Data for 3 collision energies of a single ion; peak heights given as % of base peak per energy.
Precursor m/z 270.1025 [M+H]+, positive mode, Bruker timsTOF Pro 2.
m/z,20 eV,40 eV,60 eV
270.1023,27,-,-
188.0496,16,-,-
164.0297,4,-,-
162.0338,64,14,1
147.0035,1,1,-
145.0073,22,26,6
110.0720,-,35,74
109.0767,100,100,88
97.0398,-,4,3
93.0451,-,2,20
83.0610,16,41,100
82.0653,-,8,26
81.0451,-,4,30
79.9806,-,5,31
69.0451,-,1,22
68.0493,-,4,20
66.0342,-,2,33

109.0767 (C6H9N2+) rules the low-energy spectrum, and 83.0610 (C4H7N2+) rules the high-energy one.
1. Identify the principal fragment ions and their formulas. 188.0496 C6H10N3O2S+; 162.0338 C4H8N3O2S+; 145.0073 C4H5N2O2S+; 110.0720 C5H8N3+; 109.0767 C6H9N2+; 93.0451 C5H5N2+; 83.0610 C4H7N2+; 81.0451 C4H5N2+
2. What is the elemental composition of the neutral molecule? C10H15N5O2S
3. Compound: 1-methyl-N-[1-(1-methyl-1H-pyrazol-4-yl)ethyl]-1H-pyrazole-4-sulfonamide
4. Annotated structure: CC(NS(=O)(=O)c1cnn(C)c1)c1cnn(C)c1
